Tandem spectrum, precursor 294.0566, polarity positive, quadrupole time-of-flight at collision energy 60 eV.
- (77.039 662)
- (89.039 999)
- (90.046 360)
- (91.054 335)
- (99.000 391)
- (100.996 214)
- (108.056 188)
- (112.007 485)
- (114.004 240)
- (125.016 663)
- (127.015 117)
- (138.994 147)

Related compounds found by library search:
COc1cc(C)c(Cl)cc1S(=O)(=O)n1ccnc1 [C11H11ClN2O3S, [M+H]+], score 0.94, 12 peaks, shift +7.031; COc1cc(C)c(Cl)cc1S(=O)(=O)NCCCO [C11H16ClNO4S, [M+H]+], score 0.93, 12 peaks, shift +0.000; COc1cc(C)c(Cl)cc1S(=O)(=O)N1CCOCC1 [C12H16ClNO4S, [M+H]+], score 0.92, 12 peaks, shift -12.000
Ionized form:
[M+H]+
Neutral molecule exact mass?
293.0489
Formula:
C11H16ClNO4S
Peak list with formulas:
138.994 C7H4ClO+, 125.016 C7H6Cl+, 91.054 C7H7+, 90.046 C7H6+, 89.039 C7H5+, 77.039 C6H5+
Q: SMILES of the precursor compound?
COc1cc(C)c(Cl)cc1S(=O)(=O)NCC(C)O
